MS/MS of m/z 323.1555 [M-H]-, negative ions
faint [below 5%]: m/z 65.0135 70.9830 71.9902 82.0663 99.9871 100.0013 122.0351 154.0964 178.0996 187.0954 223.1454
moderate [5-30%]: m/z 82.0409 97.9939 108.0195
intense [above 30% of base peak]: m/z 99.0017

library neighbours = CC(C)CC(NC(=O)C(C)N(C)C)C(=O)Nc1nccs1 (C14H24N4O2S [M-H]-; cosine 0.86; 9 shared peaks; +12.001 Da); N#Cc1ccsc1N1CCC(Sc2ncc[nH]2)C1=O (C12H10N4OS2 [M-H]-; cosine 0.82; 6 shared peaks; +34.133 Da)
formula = C15H24N4O2S
groups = amide, tertiary amine, pyrrolidine, thiazole
smiles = N(C(=O)C1CCCN1C)C(CC(C)C)C(=O)Nc1nccs1
instrument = Bruker timsTOF Pro 2
collision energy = 60 eV
ccs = 181.9
